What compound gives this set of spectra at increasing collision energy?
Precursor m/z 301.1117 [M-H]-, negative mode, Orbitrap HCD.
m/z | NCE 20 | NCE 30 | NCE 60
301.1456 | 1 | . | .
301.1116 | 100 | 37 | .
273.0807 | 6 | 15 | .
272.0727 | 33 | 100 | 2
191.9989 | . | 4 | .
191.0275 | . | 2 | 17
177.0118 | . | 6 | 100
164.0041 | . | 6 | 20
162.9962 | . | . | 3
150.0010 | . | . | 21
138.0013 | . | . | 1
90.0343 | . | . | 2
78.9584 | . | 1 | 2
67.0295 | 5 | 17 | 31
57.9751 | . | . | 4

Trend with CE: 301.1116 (C15H17N4OS-) dominant early, 177.0118 (C8H5N2OS-) dominant late.
- Fragmentation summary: 273.0807 C13H13N4OS-; 272.0727 C13H12N4OS-; 191.0275 C9H7N2OS-; 177.0118 C8H5N2OS-; 164.0041 C7H4N2OS-; 150.0010 C7H4NOS-; 67.0295 C3H3N2-
- Predicted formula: C15H18N4OS
- Canonical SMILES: CCOc1cccc2sc(NCCCn3ccnc3)nc12
- Structure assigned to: N-(3-(1H-imidazol-1-yl)propyl)-4-ethoxybenzo[d]thiazol-2-amine
